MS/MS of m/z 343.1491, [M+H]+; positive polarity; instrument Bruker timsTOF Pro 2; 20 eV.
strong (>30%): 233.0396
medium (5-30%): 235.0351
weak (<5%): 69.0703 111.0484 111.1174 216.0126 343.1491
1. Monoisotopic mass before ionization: 342.1413
2. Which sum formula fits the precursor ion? C16H24FN2O3S+
3. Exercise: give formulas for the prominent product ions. 111.1174 C8H15+
4. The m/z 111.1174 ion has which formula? C8H15+
5. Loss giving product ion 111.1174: C8H9FN2O3S
6. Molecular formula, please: C16H23FN2O3S
7. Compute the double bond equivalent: 6
8. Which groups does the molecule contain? amide, aniline nitrogen, sulfonamide, benzene ring, aryl fluoride
9. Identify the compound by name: 4-fluoro-3-methanesulfonamido-N-(1-methylcycloheptyl)benzamide
10. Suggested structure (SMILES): CC1(NC(=O)c2ccc(F)c(NS(C)(=O)=O)c2)CCCCCC1
